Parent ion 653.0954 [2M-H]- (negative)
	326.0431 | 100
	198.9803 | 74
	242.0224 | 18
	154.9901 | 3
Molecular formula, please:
C14H14ClNO6
Which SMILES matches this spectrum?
O=C(O)CC1CN(C(=O)c2cc(Cl)c3c(c2)OCO3)CCO1
MS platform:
Bruker timsTOF Pro 2
Collision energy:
40 eV
Collision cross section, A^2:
231.7
